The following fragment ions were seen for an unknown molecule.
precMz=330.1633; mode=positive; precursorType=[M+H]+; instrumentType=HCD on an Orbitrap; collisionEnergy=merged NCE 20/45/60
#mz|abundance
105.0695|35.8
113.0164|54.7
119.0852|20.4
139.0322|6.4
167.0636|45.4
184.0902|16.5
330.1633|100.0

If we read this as [M+H]+, the neutral should be 330.1633 - 1.0073 = 329.1560 Da.
formula_candidates=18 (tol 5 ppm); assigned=C18H23N3OS; error=-0.5 ppm; rdbe=9
Explaining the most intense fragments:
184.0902 C8H14N3S+, loss of C10H10O
167.0636 C8H11N2S+, loss of C10H13NO
119.0852 C9H11+, loss of C9H13N3OS
113.0164 C4H5N2S+, loss of C14H19NO
105.0695 C8H9+, loss of C10H15N3OS
We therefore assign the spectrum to Cc1ccccc1CCC(=O)NC1CCN(c2nccs2)CC1, a compound of formula C18H23N3OS.
